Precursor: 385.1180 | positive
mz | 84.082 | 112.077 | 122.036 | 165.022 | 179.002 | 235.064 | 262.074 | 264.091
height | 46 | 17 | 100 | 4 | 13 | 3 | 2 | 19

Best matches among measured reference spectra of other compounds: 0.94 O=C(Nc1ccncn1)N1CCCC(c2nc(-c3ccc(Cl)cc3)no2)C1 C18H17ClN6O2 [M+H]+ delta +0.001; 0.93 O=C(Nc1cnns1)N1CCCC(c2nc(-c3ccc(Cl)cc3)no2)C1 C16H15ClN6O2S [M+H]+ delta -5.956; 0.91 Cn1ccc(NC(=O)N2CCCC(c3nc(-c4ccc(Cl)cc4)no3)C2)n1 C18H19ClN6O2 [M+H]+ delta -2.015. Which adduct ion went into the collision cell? [M+H]+. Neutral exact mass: 384.1102. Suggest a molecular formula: C18H17ClN6O2. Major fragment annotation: 264.091 C13H15ClN3O+, 179.002 C8H4ClN2O+, 165.022 C8H6ClN2+, 112.077 C6H10NO+, 84.082 C5H10N+. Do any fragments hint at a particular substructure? 84.082 = tetrahydropyridinium (piperidine type). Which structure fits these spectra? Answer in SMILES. O=C(Nc1cccnn1)N1CCCC(c2nc(-c3ccc(Cl)cc3)no2)C1. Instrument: Bruker timsTOF Pro 2. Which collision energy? 40 eV. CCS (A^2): 183.7.
